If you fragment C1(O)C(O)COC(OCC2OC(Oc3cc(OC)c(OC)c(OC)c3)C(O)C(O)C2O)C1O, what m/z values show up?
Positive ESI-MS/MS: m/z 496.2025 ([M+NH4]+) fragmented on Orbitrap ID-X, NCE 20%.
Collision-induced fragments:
(115.039 9) (133.050 11) (185.081 100) (197.081 4) (209.081 26) (227.092 23) (251.092 5) (263.092 2) (281.103 23) (299.113 7) (311.113 4) (317.124 4).
